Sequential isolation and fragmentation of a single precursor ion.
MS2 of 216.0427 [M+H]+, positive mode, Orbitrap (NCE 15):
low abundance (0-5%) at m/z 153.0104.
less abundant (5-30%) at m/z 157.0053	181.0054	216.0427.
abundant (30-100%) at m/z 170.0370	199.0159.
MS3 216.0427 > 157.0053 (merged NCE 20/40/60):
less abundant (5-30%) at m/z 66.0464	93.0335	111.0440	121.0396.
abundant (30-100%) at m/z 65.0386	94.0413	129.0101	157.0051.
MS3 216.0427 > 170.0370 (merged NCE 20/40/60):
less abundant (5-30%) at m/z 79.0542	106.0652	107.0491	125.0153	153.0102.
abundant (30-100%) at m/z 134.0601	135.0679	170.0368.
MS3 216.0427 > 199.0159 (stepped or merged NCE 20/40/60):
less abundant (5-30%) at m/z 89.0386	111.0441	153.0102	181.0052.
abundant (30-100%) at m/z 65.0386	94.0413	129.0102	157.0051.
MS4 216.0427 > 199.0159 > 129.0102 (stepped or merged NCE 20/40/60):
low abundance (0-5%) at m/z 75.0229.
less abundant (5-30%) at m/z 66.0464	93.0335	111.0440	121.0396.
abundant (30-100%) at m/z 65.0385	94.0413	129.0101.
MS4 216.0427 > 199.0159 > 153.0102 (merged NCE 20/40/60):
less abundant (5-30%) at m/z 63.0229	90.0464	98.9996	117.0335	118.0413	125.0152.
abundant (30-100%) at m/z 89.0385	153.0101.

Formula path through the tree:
C9H11ClNO3+ -(C2H5NO)-> C7H6ClO2+
C9H11ClNO3+ -(CH2O2)-> C8H9ClNO+
C9H11ClNO3+ -(H3N)-> C9H8ClO3+ -(C3H2O2)-> C6H6ClO+
C9H11ClNO3+ -(H3N)-> C9H8ClO3+ -(CH2O2)-> C8H6ClO+
Give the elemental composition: C9H10ClNO3. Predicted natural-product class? Amino acids and Peptides / Small peptides / Aminoacids. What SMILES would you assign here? NC(Cc1ccc(O)c(Cl)c1)C(=O)O. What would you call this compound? 3-Chloro-L-tyrosine.
